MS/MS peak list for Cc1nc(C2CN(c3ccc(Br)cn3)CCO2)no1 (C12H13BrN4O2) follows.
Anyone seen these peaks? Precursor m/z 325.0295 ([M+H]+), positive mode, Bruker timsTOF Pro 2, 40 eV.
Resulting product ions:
Mass: 118.0533 144.0685 155.9447 171.9632 172.9708 182.9558 184.9712 196.9713 198.9863 210.9873 212.9665 213.0027 222.9872 240.9976 265.9930
RA: 7 5 21 5 5 9 100 25 10 20 17 57 14 50 11
CCS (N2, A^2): 161.5
